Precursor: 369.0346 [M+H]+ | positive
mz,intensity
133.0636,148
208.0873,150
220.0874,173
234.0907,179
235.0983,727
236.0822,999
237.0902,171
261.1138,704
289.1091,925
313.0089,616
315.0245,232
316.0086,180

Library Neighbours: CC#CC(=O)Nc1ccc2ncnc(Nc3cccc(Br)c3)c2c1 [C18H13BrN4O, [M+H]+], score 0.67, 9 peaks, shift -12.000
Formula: C17H13BrN4O
Neutral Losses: BrH (hydrogen bromide) to 289.1091
Rdbe: 13
Class: Organoheterocyclic compounds > Diazanaphthalenes > Benzodiazines
Groups: amide, aniline nitrogen, benzene ring, pyrimidine, aryl bromide
Smiles: C=CC(=O)Nc1ccc2ncnc(Nc3cccc(Br)c3)c2c1
Reported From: Homo sapiens
Instrument: Orbitrap ID-X
Collision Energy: NCE 60
